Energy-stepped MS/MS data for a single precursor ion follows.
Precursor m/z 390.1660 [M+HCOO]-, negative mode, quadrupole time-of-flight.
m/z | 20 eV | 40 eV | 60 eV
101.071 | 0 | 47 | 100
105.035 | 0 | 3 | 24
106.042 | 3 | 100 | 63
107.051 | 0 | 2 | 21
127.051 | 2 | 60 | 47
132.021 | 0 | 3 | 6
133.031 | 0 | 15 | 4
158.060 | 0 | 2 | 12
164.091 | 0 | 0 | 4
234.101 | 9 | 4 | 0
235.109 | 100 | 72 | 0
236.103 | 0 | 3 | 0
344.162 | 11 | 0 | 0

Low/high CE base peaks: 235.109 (C12H15N2O3-) / 101.071 (C4H9N2O-).
{"fragments": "344.162 C18H22N3O4-; 235.109 C12H15N2O3-; 158.060 C10H8NO-; 133.031 C8H5O2-; 127.051 C5H7N2O2-; 107.051 C7H7O-; 105.035 C7H5O-; 101.071 C4H9N2O-", "formula": "C18H23N3O4", "smiles": "CCNC(=O)CNC(=O)Cc1ccc(OCc2c(C)noc2C)cc1"}
